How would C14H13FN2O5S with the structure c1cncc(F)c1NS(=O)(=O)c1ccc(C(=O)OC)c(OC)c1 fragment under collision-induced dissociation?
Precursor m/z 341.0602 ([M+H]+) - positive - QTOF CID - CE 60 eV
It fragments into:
Mass;RA;assignment
75.023;0.22;C6H3+
85.033;1.00;
93.045;0.15;C5H5N2+
105.034;0.10;C7H5O+
107.013;0.18;
112.043;0.73;
119.013;0.17;C7H3O2+
121.029;0.16;C7H5O2+
133.029;0.28;
134.036;0.22;C8H6O2+
135.008;0.13;
150.032;0.17;
Ion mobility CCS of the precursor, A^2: 182.9
